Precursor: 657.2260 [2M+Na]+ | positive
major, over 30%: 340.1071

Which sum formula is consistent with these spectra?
C16H16FN3O3
Parent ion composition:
C32H32F2N6NaO6+
Annotate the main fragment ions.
340.1071 C16H16FN3NaO3+
Which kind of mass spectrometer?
Bruker timsTOF Pro 2
CE:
20 eV
CCS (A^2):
232.3
